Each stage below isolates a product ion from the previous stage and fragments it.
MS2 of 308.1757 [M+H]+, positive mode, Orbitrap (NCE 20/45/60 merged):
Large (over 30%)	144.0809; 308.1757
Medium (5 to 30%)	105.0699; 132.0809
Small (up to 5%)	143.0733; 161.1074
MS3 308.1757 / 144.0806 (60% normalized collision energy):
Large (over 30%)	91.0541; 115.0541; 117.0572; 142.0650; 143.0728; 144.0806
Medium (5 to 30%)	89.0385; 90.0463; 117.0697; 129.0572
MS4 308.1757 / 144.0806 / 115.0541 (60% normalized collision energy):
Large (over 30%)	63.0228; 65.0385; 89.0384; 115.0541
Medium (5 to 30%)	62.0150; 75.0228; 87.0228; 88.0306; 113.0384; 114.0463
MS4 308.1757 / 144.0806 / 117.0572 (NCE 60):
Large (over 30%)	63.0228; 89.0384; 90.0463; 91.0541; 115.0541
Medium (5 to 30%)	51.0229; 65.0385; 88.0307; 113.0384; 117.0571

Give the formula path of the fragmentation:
C19H22N3O+, minus C9H12N2O gives C10H10N+, minus CH3N gives C9H7+
C19H22N3O+, minus C9H12N2O gives C10H10N+, minus C2H3 gives C8H7N+
{"formula": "C19H21N3O", "smiles": "CC(NC(=O)N1CCC2Cc3ncccc3C21)c1ccccc1"}
